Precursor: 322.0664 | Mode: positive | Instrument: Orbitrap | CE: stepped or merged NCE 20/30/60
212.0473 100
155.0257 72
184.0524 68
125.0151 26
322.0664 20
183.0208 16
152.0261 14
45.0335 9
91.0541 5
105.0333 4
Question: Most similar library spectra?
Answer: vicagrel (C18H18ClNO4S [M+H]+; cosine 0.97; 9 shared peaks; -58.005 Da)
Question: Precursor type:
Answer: [M+H]+
Question: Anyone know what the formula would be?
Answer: C16H16ClNO2S
Question: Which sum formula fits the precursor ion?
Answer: C16H17ClNO2S+
Question: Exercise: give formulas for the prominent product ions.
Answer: 212.0473 C10H11ClNO2+; 184.0524 C9H11ClNO+; 183.0208 C9H8ClO2+; 155.0257 C8H8ClO+; 125.0151 C7H6Cl+
Question: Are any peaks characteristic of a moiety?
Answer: 125.0151 = chlorobenzyl, 91.0541 = benzyl/tropylium
Question: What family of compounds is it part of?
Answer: Amino acids, peptides, and analogues
Question: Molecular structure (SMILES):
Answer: COC(=O)C(c1ccccc1Cl)N1CCc2sccc2C1
Question: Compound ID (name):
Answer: clopidogrel
